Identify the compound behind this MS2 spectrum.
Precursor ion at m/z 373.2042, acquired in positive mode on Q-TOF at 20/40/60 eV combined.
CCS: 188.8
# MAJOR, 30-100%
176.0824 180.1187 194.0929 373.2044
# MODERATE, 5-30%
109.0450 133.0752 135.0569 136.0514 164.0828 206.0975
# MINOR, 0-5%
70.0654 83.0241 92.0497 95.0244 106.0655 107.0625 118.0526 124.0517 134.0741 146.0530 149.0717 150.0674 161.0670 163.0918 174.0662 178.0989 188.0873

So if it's [M+H]+, the molecule itself is 373.2042 - 1.0073 = 372.1969 Da.
A 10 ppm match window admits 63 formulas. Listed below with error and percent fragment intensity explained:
C17H26F2N4O3 -1.0 ppm, 86%
C20H25FN4O2 +2.1 ppm, 87%
C12H24N10O4 -3.4 ppm, 60%
In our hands C20H25FN4O2 and C17H26F2N4O3 covered the product ions equally; we went with C20H25FN4O2 (+2.1 ppm, RDBE 10).
Working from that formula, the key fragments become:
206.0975 C12H13FNO+, loss of C8H13N3O
194.0929 C9H12N3O2+, loss of C11H14FN
180.1187 C11H15FN+, loss of C9H11N3O2
133.0752 C8H9N2+, loss of C12H17FN2O2
109.0450 C7H6F+, loss of C13H20N4O2; fluorobenzyl
106.0655 C7H8N+, loss of C13H18FN3O2
83.0241 C3H3N2O+, loss of C17H23FN2O
The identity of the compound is Cn1nc(C2CCCO2)cc1NC(=O)N1CCCC1Cc1cccc(F)c1, formula C20H25FN4O2.
